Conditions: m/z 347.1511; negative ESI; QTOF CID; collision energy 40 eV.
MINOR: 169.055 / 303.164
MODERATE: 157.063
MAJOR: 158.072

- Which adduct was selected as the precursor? [M-H]-
- Determine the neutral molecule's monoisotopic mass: 348.1586
- From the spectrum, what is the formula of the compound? C20H20N4O2
- Note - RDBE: 13
- Please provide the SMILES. Cc1ccccc1C(C(=O)O)N1CCn2c(nnc2-c2ccccc2)C1
